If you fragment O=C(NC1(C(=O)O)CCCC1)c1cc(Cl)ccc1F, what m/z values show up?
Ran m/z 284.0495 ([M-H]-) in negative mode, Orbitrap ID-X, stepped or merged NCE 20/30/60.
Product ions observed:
> 30 %: m/z 128.9909 [C6H3ClF-] 220.0529 [C12H11ClNO-] 284.0489 [C13H12ClFNO3-]
5–30 %: m/z 151.9904 [C7H3ClNO-] 191.0138 236.0476 [C12H11ClNO2-] 264.0426 [C13H11ClNO3-]
≤ 5 %: m/z 41.9981 [CNO-] 75.0235 [C6H3-] 154.0507 [C7H8NO3-] 172.9805 178.0061 [C9H5ClNO-] 202.0425 [C12H9ClN-] 240.0593 [C12H12ClFNO-]
